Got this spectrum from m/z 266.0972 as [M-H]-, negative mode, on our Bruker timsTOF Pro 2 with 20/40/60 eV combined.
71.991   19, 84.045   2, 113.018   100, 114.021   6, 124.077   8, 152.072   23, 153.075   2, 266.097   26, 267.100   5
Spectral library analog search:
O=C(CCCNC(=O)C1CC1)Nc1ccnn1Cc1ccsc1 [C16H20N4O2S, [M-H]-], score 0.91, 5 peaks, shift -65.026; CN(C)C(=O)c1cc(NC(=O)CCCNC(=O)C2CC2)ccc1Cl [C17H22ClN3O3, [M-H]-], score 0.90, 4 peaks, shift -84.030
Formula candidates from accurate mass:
C12H17N3O2S (+1.2 ppm), C9H15F6NO (-4.9 ppm), C17H14FNO (-5.5 ppm), C11H22ClNO2S (-5.6 ppm); 20 CHNOPSFCl formulas within 10 ppm
What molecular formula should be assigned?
C12H17N3O2S
Identify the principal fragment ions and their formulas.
152.072 C8H10NO2-, 124.077 C7H10NO-, 113.018 C4H5N2S-
Resolved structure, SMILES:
Cc1cc(NC(=O)CCCNC(=O)C2CC2)sn1
